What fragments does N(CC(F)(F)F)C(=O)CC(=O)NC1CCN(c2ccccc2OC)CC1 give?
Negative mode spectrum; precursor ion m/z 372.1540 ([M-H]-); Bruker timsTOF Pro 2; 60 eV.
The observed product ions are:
strong (>30%): 80.015 93.016 100.021 120.027
medium (5-30%): 68.995 78.017 103.995 107.038 112.077 134.060
weak (<5%): 52.020 76.000 84.046 122.021
Ion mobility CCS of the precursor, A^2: 189.2
